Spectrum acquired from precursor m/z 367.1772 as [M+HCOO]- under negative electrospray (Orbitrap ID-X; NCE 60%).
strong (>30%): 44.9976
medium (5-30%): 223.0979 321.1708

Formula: C19H22N4O
Smiles: Cc1c(-c2cccc(NC(=O)CC(C)(C)C)c2)nc2ncccn12
